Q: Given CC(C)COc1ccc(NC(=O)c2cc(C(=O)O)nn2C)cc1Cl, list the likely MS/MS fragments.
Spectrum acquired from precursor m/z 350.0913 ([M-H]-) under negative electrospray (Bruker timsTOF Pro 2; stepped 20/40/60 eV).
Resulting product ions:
intense (above 30% of base peak): 350.091 306.102 279.090 249.031 167.986 | moderate (5-30%): 293.020 222.020 206.025 179.013 178.006 140.998 125.035
CCS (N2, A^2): 199.3
